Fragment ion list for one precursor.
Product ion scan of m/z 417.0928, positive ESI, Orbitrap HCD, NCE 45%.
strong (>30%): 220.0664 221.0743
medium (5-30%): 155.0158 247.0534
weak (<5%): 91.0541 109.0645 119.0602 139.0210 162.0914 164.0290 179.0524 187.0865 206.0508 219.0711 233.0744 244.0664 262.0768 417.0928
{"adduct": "[M+H]+", "neutral_mass": "416.0864", "precursor_ion": "C20H21N2O4S2+", "fragments": "247.0534 C12H11N2O2S+; 233.0744 C12H13N2OS+; 221.0743 C11H13N2OS+; 220.0664 C11H12N2OS+; 155.0158 C7H7O2S+", "formula": "C20H20N2O4S2", "rdbe": "12", "groups": "amide, sulfone, methoxy, benzene ring, thiazole", "smiles": "COc1ccc(-c2nc(NC(=O)CS(=O)(=O)c3ccc(C)cc3)sc2C)cc1"}
